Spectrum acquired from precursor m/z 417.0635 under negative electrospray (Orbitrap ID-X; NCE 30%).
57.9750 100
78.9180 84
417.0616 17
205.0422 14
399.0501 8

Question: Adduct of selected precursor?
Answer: [M-H]-
Question: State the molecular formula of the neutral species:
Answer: C20H23BrN2OS
Question: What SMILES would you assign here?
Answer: CN(Cc1ccccc1)C(=S)NC(=O)c1ccc(C(C)(C)C)c(Br)c1
Question: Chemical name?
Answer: N-[benzyl(methyl)carbamothioyl]-3-bromo-4-tert-butylbenzamide
